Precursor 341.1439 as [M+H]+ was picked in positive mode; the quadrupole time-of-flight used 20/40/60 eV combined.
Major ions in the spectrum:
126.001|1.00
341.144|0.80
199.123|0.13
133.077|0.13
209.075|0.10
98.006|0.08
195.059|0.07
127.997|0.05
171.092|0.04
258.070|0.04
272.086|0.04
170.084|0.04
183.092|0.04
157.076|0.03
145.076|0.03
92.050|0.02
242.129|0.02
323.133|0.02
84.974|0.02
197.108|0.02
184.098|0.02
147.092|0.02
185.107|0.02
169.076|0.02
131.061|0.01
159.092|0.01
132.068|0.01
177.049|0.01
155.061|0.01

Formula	C18H20N4OS
Smiles	Cc1nc(C(=O)N2CCCCC2c2nc3ccccc3n2C)cs1
